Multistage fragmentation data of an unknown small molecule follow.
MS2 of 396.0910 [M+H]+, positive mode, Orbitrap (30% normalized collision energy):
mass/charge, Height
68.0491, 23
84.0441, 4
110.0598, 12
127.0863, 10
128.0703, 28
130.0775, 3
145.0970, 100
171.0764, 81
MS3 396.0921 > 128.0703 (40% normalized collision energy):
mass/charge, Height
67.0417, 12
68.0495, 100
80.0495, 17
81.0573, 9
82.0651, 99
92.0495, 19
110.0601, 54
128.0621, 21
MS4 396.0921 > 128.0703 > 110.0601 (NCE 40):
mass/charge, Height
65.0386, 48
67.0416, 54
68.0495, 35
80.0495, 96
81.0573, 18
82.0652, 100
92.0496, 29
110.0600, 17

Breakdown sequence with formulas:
C17H23BrN3O3+ -(C11H13BrN2O)-> C6H10NO2+ -(H2O)-> C6H8NO+
FORMULA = C17H22BrN3O3
SMILES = NC(=O)CC1CN(C(=O)NCC2(c3cccc(Br)c3)CC2)CC1O
